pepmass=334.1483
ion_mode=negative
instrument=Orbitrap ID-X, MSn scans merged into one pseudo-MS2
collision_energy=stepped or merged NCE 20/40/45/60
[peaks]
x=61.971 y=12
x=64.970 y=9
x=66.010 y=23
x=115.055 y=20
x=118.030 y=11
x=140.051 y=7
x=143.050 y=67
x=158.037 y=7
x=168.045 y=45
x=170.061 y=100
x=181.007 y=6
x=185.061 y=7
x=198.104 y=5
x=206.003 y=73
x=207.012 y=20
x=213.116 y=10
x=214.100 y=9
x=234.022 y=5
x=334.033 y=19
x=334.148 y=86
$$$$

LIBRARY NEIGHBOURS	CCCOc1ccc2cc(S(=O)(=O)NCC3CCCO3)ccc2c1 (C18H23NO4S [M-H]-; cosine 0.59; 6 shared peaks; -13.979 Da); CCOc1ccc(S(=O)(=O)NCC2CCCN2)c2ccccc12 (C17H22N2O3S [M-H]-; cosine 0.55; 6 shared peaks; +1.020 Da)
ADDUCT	[M-H]-
NEUTRAL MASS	335.1555
FORMULA	C18H25NO3S
FRAGMENTS	207.012 C10H7O3S-; 143.050 C10H7O-; 115.055 C9H7-
GROUPS	sulfonamide, benzene ring
SMILES	CCCCOc1ccc2cc(S(=O)(=O)NCC(C)C)ccc2c1
NAME	6-butoxy-N-isobutyl-2-naphthalenesulfonamide
